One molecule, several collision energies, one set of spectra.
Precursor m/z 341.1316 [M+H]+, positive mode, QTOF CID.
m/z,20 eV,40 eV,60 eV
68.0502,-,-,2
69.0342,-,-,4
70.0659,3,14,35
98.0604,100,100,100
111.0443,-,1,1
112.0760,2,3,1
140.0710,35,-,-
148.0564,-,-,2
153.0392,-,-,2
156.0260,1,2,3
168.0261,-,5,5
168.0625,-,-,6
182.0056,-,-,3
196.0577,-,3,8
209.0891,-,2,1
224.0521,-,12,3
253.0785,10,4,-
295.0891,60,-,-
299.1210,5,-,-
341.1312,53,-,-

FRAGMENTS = 295.0891 C14H13F2N2O3+; 224.0521 C11H8F2NO2+; 140.0710 C7H10NO2+; 98.0604 C5H8NO+; 70.0659 C4H8N+
FORMULA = C16H18F2N2O4
SMILES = CCOC(=O)c1cc(F)c(F)cc1NC(=O)C1CCN(C(C)=O)C1
